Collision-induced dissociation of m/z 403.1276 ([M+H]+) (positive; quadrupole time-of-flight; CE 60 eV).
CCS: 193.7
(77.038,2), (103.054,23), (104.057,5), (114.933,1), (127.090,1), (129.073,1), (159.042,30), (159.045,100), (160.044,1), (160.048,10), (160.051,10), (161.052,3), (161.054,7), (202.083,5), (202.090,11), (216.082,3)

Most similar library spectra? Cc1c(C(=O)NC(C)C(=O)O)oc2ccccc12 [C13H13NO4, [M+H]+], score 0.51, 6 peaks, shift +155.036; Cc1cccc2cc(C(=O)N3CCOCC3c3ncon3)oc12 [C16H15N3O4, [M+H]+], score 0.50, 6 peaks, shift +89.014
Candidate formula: C21H17F3N2O3
Major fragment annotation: 202.083 C10H11F3N+; 159.042 C8H6F3+; 103.054 C8H7+
Substructures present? amide; lactam; benzene ring; piperazine; furan; trifluoromethyl
Can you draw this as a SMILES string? Cc1ccc2oc(C(=O)N3CCNC(=O)C3c3ccc(C(F)(F)F)cc3)cc2c1
